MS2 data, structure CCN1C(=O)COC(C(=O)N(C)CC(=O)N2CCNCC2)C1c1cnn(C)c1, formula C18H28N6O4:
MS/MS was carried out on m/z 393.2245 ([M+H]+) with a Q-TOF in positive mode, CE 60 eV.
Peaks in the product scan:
Abundant (above 30% of base peak): 109.077 [C6H9N2+], 139.051 [C6H7N2O2+], 95.061 [C5H7N2+], 113.072 [C5H9N2O+], 122.048
Less abundant (5-30%): 111.056 [C5H7N2O+], 94.054 [C5H6N2+], 135.056 [C7H7N2O+], 86.061 [C4H8NO+], 123.056 [C6H7N2O+], 208.109 [C10H14N3O2+], 87.093 [C4H11N2+], 141.066 [C6H9N2O2+], 83.062 [C4H7N2+], 107.062 [C6H7N2+], 138.103 [C7H12N3+]
